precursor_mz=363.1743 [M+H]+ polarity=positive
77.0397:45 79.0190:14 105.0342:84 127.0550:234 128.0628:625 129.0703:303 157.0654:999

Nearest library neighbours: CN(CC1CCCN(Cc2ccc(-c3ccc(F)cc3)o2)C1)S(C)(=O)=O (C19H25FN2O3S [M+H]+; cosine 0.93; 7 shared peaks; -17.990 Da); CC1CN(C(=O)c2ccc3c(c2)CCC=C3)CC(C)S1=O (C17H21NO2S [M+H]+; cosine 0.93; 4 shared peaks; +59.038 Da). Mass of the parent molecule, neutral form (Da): 362.1664. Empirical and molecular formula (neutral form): C19H26N2O3S. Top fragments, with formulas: 157.0654 C11H9O+, 129.0703 C10H9+, 128.0628 C10H8+, 127.0550 C10H7+, 105.0342 C7H5O+. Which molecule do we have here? N-methyl-N-({1-[(5-phenylfuran-2-yl)methyl]piperidin-3-yl}methyl)methanesulfonamide. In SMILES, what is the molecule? CN(CC1CCCN(Cc2ccc(-c3ccccc3)o2)C1)S(C)(=O)=O. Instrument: Bruker timsTOF Pro 2. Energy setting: 60 eV. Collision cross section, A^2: 187.7.
